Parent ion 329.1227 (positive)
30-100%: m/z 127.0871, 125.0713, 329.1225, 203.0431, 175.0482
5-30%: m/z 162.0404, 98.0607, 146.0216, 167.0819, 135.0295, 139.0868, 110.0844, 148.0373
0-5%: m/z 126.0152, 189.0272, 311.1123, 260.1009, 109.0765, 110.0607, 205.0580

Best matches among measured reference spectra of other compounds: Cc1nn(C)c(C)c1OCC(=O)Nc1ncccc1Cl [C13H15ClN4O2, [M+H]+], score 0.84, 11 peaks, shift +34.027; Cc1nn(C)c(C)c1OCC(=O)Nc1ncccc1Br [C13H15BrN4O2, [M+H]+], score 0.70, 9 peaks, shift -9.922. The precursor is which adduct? [M+H]+. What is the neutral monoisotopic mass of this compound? 328.1147. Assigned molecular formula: C14H15F3N4O2. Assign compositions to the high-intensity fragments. 203.0431 C8H6F3N2O+, 127.0871 C6H11N2O+, 125.0713 C6H9N2O+. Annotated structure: Cc1nn(C)c(C)c1OCC(=O)Nc1cc(C(F)(F)F)ccn1. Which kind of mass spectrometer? Bruker timsTOF Pro 2. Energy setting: stepped 20/40/60 eV. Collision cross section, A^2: 177.2.
